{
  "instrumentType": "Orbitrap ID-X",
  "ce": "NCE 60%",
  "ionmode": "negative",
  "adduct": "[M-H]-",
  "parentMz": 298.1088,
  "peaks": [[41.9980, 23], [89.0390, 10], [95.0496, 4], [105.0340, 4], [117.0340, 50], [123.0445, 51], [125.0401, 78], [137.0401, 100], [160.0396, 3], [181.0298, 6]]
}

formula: C14H18FNO5
name: N-Boc-3-Fluoro-L-tyrosine
smiles: CC(C)(C)OC(=O)NC(Cc1ccc(O)c(F)c1)C(=O)O
